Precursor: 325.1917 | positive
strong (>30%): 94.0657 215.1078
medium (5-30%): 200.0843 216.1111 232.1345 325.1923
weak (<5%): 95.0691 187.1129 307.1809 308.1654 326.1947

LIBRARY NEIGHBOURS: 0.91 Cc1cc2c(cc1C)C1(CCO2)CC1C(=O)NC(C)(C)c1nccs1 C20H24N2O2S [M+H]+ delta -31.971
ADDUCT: [M+H]+
FORMULA: C20H24N2O2
FRAGMENTS: 232.1345 C14H18NO2+, 215.1078 C14H15O2+, 200.0843 C13H12O2+, 187.1129 C13H15O+, 94.0657 C6H8N+
SMILES: Cc1cc2c(cc1C)C1(CCO2)CC1C(=O)NCCc1ccc[nH]1
INSTRUMENT: Bruker timsTOF Pro 2
COLLISION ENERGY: 20 eV
CCS: 170.8
